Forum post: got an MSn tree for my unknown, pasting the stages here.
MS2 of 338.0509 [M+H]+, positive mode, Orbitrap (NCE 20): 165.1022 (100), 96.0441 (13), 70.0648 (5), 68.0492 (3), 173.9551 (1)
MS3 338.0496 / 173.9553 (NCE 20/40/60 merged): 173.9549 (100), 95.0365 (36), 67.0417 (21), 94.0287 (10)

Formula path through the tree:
C14H17BrN3O2+, minus C9H12N2O gives C5H5BrNO+
Question: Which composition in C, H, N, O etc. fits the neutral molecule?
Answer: C14H16BrN3O2
Question: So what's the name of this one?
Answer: 3-bromo-4-({1-[(2-methyl-1,3-oxazol-4-yl)methyl]pyrrolidin-3-yl}oxy)pyridine
Question: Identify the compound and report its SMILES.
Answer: Cc1nc(CN2CCC(Oc3ccncc3Br)C2)co1
